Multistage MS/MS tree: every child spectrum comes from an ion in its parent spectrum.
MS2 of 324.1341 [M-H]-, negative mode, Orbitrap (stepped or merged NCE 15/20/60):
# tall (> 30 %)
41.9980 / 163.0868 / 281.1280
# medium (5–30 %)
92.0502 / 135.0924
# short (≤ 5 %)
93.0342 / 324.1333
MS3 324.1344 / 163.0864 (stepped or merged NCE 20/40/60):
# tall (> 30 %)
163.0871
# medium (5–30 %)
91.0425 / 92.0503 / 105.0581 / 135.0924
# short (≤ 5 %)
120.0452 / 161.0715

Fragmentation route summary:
C18H18N3O3-, minus C9H7NO2 gives C9H11N2O-
1. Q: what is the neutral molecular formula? C18H19N3O3
2. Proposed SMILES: CN(C)C(=O)c1cccc(NC(=O)NC2COc3ccccc32)c1
